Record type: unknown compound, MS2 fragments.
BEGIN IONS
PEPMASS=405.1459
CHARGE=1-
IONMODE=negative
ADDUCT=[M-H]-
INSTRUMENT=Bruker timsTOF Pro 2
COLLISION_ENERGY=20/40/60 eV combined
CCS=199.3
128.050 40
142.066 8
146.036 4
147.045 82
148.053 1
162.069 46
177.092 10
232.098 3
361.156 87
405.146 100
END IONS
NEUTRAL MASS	406.1529
PRECURSOR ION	C23H21N2O5-
FRAGMENTS	361.156 C22H21N2O3-, 232.098 C13H14NO3-, 177.092 C11H13O2-, 162.069 C10H10O2-, 147.045 C9H7O2-, 146.036 C9H6O2-, 142.066 C10H8N-, 128.050 C9H6N-
NEUTRAL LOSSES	CO2 (carbon dioxide) to 361.156
FORMULA	C23H22N2O5
RDBE	14
GROUPS	carboxylic acid; amide; methoxy; benzene ring; pyridine
NAME	2-[6,7-dimethoxy-2-(quinoline-8-carbonyl)-1,2,3,4-tetrahydroisoquinolin-1-yl]acetic acid
SMILES	COc1cc2c(cc1OC)C(CC(=O)O)N(C(=O)c1cccc3cccnc13)CC2
